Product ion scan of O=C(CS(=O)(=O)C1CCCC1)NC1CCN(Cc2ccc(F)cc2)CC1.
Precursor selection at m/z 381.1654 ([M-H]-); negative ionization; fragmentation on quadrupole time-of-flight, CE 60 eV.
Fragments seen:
mz,intensity,formula
78.9865,100,CH3O2S-
63.9630,23,O2S-
Collision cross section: 201.3
